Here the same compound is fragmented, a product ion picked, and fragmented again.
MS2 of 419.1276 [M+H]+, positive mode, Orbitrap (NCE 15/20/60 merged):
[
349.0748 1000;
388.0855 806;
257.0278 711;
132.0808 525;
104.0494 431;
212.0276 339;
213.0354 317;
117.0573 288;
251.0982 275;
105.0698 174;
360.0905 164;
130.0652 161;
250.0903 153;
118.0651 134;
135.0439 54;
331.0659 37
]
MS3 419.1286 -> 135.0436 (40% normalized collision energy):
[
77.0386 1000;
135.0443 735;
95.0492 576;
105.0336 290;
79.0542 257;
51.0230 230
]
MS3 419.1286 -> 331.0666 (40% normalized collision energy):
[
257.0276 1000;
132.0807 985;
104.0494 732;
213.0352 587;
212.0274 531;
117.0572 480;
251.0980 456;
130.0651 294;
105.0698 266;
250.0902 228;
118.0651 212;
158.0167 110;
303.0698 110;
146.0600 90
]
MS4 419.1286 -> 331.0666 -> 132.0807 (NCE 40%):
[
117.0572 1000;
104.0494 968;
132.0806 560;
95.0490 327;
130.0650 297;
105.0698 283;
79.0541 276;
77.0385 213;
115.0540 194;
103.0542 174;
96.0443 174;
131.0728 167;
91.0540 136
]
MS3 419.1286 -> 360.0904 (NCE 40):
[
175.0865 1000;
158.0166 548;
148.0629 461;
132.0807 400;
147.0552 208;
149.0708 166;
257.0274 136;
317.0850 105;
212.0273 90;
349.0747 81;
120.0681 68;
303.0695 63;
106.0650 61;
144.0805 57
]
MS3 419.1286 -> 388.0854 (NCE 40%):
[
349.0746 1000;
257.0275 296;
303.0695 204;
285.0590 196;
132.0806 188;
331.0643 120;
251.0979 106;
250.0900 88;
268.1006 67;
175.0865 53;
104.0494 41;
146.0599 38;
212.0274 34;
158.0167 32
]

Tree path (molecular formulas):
C20H21ClFN4O3+ -(C3H8N2O)-> C17H13ClFN2O2+ -(C8H3ClFNO2)-> C9H10N+
C20H21ClFN4O3+ -(C2H5NO)-> C18H16ClFN3O2+
C20H21ClFN4O3+ -(CH5N)-> C19H16ClFN3O3+
Proposed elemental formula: C20H20ClFN4O3
Identify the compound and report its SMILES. CNC(=O)CNC(=O)c1cccc(NC2CCN(c3ccc(Cl)c(F)c3)C2=O)c1
